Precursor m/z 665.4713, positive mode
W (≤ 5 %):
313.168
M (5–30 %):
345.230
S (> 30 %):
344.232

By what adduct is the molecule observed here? [2M+Na]+
What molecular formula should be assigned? C18H31N3O2
Which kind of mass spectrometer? Bruker timsTOF Pro 2
Which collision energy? 20/40/60 eV combined
CCS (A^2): 267.7
